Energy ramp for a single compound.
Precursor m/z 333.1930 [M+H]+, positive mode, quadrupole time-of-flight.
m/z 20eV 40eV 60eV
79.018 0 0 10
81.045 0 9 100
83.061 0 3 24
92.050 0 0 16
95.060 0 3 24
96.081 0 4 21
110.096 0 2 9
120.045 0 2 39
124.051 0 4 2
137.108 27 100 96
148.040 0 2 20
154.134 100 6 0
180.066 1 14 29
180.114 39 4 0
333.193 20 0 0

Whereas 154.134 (C8H16N3+) is the most intense fragment under gentle conditions, 81.045 (C4H5N2+) prevails under harsh ones.
- Interpreted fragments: 180.114 C9H14N3O+, 180.066 C9H10NO3+, 154.134 C8H16N3+, 148.040 C8H6NO2+, 137.108 C8H13N2+, 120.045 C7H6NO+, 96.081 C6H10N+, 95.060 C5H7N2+
- What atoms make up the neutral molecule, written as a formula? C17H24N4O3
- Proposed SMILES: COC(=O)c1c(C)[nH]c(C(=O)NCc2nccn2CC(C)C)c1C
